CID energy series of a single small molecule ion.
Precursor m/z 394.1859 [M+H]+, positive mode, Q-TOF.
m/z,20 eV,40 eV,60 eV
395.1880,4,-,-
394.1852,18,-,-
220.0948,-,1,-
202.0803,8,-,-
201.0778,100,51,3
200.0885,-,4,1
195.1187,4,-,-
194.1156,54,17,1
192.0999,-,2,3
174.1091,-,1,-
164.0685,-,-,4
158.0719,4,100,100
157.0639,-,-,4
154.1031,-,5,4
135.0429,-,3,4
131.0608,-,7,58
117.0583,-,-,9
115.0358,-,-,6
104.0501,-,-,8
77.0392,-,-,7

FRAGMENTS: 201.0778 C10H9N4O+; 194.1156 C9H15F3N+
FORMULA: C19H22F3N5O
NAME: N-[(1-phenyl-1H-1,2,4-triazol-5-yl)methyl]-9-(trifluoromethyl)-6-azaspiro[3.5]nonane-6-carboxamide
SMILES: O=C(NCc1ncnn1-c1ccccc1)N1CCC(C(F)(F)F)C2(CCC2)C1
